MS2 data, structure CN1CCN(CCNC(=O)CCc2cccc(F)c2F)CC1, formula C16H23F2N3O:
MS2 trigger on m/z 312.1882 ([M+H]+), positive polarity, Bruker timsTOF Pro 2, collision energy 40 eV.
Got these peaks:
**0-5%** 85.0527 [C4H7NO+], 121.0458, 127.1241 [C7H15N2+]
**5-30%** 101.1081 [C5H13N2+], 127.0363 [C7H5F2+], 168.0625 [C9H8F2N+]
**30-100%** 141.0519 [C8H7F2+], 212.0888 [C11H12F2NO+]
